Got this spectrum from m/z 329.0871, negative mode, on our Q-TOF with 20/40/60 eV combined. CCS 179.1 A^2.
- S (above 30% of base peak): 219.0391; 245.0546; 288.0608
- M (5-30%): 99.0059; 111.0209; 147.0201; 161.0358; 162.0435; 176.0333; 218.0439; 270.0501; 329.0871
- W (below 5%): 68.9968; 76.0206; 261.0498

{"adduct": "[M-H]-", "formula": "C13H13F3N4O3", "smiles": "Cc1noc(C(C)NC(=O)c2ccc(OCC(F)(F)F)nc2)n1"}
